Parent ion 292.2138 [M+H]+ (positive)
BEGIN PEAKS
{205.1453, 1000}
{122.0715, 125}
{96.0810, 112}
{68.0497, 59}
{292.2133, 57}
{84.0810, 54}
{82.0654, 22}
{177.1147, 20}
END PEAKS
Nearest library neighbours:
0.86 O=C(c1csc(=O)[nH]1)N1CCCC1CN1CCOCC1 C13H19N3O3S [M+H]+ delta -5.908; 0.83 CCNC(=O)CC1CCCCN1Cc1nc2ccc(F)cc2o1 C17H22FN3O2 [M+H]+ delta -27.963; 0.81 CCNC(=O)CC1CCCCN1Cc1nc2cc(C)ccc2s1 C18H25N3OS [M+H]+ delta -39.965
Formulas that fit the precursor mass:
C12H26FN5O2 (-1.8 ppm), C15H25N5O (+2.1 ppm), C13H30N3O2P (-3.6 ppm), C15H33NS2 (+3.7 ppm), C14H30ClN3O (-4.2 ppm); 7 CHNOPSFCl formulas within 10 ppm
Neutral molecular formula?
C15H25N5O
Connectivity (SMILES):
n1c(C2CC2)n[nH]c1CN1CCCCC1CC(=O)NCC
Which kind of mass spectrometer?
Bruker timsTOF Pro 2
Energy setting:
stepped 20/40/60 eV
Collision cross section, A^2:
173.2
